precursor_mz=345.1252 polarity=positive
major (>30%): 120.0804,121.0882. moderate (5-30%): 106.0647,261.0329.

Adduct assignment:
[M+H]+
Which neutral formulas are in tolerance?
C18H23ClF2S (+0.6 ppm), C15H21ClF4O2 (+3.8 ppm), C10H16N8O6 (-3.9 ppm), C18H20N2O3S (-4.5 ppm); 40 CHNOPSFCl formulas within 5 ppm
Candidate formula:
C18H20N2O3S
Fragment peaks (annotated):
121.0882 C8H11N+, 120.0804 C8H10N+, 106.0647 C7H8N+
Name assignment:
N-[4-[(2,6-dimethylphenyl)sulfamoyl]phenyl]cyclopropanecarboxamide
2D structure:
Cc1cccc(C)c1NS(=O)(=O)c1ccc(NC(=O)C2CC2)cc1
Which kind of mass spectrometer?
Orbitrap ID-X
CE:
NCE 60%
